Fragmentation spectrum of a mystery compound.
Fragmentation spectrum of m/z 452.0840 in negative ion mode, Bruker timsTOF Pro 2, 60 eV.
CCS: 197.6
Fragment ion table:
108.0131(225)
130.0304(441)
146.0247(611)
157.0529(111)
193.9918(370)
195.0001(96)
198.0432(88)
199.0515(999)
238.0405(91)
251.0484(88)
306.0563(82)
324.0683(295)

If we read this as [M-H]-, the neutral should be 452.0840 + 1.0073 = 453.0913 Da.
Of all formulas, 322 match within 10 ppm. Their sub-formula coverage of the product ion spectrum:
C22H20N3O4PS +0.1 ppm, 100%
C14H16N9O7P +0.5 ppm, 100%
C15H15F4N5O7 +1.1 ppm, 100%
C20H21ClFN3O4S -2.8 ppm, 100%
Fragment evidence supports C20H21ClFN3O4S and C14H16N9O7P equally; accepted formula C20H21ClFN3O4S at -2.8 ppm with RDBE 11.
Fragment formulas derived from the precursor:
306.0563 C13H12N3O4S-, loss of C7H8ClF
199.0515 C11H7N2O2-, loss of C9H13ClFNO2S
193.9918 C8H4NO3S-, loss of C12H16ClFN2O
130.0304 C8H4NO-, loss of C12H16ClFN2O3S
108.0131 C2H6NO2S-, loss of C18H14ClFN2O2
The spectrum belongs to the C20H21ClFN3O4S compound CCNS(=O)(=O)c1ccc(F)c(C(=O)N2CCN(Cc3cccc(Cl)c3)C(=O)C2)c1.
